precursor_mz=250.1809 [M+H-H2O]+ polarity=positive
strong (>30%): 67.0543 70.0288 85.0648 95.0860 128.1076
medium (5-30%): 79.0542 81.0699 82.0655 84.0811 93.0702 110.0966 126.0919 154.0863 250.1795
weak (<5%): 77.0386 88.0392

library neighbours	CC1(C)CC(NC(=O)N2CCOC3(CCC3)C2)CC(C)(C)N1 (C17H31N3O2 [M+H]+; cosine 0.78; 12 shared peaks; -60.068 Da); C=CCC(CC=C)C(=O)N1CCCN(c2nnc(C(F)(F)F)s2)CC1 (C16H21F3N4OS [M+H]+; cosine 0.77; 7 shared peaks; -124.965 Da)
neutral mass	267.1834
formula	C15H25NO3
fragments	128.1076 C7H14NO+, 95.0860 C7H11+, 85.0648 C5H9O+
smiles	O=C(CC1(O)CCCCC1)N1CCOC2CCCC21
instrument	Bruker timsTOF Pro 2
collision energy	40 eV
ccs	160.0
